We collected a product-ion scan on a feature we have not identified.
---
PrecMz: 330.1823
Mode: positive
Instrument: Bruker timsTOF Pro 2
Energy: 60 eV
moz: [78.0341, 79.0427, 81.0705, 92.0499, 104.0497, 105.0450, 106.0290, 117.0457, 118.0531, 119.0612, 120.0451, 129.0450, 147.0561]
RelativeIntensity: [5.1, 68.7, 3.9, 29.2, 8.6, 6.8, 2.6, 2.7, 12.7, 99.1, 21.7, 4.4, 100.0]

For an [M+H]+ ion, the uncharged species has mass 330.1823 - 1.0073 = 329.1750 Da.
Mass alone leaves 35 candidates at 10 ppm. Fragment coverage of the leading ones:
C11H23N9OS +1.2 ppm, 99%
C18H23N3O3 +3.3 ppm, 100%
C12H24N7O2P +6.4 ppm, 99%
C13H21F2N7O -7.7 ppm, 99%
Chosen: C18H23N3O3. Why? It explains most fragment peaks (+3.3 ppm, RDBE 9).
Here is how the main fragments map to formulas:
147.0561 C8H7N2O+, loss of C10H17NO2
120.0451 C7H6NO+, loss of C11H18N2O2
119.0612 C7H7N2+, loss of C11H17NO3
118.0531 C7H6N2+, loss of C11H18NO3
104.0497 C7H6N+, loss of C11H18N2O3
92.0499 C6H6N+, loss of C12H18N2O3
79.0427 C5H5N+, loss of C13H19N2O3
Formula C18H23N3O3 - structure CC(C)OC1CCC(NC(=O)c2cc(-c3ccncc3)on2)CC1.
